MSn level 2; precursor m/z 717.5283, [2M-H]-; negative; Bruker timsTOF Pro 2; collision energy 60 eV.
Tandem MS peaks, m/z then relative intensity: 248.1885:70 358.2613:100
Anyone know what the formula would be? C20H33N5O. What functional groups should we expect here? amide; tertiary amine; piperidine; piperazine. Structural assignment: c1(C(C)C)nc(CN2C3CCCC2CN(C(=O)CCC2(C)CC2)C3)n[nH]1.
